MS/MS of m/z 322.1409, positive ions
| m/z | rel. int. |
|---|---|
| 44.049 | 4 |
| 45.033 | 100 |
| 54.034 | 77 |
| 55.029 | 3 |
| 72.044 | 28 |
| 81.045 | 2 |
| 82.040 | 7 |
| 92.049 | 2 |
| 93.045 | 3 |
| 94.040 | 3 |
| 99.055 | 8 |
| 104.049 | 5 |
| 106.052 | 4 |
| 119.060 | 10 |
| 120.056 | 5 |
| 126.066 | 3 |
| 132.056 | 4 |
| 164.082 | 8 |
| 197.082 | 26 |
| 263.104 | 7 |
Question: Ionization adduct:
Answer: [M+H]+
Question: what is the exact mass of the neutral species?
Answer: 321.1338
Question: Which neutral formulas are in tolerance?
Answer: C16H15N7O (-0.6 ppm), C15H25ClFNOS (+2.1 ppm), C21H17F2N (+2.2 ppm); 20 CHNOPSFCl formulas within 5 ppm
Question: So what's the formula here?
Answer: C16H15N7O
Question: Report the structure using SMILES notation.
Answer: OCCn1cc(Nc2ccc3nnc(-c4ccccc4)n3n2)cn1
Question: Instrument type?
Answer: Orbitrap ID-X
Question: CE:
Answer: NCE 60
